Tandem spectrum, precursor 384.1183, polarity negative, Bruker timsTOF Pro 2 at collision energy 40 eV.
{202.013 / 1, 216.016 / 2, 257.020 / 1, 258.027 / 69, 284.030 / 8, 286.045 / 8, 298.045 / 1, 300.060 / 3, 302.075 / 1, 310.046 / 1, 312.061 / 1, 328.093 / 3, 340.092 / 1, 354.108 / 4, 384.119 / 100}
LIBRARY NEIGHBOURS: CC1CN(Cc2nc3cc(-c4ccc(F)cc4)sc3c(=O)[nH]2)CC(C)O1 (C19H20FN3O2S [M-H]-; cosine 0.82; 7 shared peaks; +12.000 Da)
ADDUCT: [M-H]-
FORMULA: C20H20FN3O2S
FRAGMENTS: 354.108 C19H17FN3OS-, 286.045 C14H9FN3OS-, 284.030 C14H7FN3OS-, 258.027 C13H7FN2OS-
NEUTRAL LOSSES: CH2O (formaldehyde) to 354.108
SMILES: O=c1[nH]c(CN2CCOC3CCCC32)nc2cc(-c3ccc(F)cc3)sc12
